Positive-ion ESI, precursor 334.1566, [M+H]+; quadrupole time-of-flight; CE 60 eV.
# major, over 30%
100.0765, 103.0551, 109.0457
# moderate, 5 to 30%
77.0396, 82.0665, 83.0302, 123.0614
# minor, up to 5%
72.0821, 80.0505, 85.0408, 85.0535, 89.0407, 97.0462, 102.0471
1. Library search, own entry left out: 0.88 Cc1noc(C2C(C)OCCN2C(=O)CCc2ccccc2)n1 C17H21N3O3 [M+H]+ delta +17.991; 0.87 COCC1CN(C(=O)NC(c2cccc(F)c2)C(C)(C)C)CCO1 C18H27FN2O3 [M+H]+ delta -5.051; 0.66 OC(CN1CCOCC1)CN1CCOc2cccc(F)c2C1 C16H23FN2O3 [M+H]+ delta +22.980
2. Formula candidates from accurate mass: C17H20FN3O3 (+1.4 ppm), C17H23N3O2S (-5.3 ppm), C8H25FN7O2PS (-5.7 ppm), C12H26F2NO5P (-7.0 ppm), C14H24FN3O3S (-8.8 ppm); 46 CHNOPSFCl formulas within 10 ppm
3. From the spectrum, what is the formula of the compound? C17H20FN3O3
4. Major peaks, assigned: 123.0614 C8H8F+, 109.0457 C7H6F+, 100.0765 C5H10NO+, 82.0665 C5H8N+, 72.0821 C4H10N+
5. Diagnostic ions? 109.0457 = fluorobenzyl, 100.0765 = methylene-morpholinium
6. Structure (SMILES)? C1COC(C)C(c2nc(C)no2)N1C(=O)CCc1ccc(F)cc1
